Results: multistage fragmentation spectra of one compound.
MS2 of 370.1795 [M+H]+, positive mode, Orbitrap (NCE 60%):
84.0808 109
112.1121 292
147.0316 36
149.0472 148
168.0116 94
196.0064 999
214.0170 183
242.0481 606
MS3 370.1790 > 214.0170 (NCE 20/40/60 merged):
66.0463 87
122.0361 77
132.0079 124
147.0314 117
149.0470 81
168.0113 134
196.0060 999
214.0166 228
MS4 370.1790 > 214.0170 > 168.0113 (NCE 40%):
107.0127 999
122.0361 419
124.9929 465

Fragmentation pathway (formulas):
C17H28N3O4S+ -(C9H20N2)-> C8H8NO4S+ -(CH2O2)-> C7H6NO2S+
{"formula": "C17H27N3O4S", "smiles": "CCN1CCCC1CNC(=O)c1cc(S(=O)(=O)CC)c(N)cc1OC", "name": "amisulpride"}
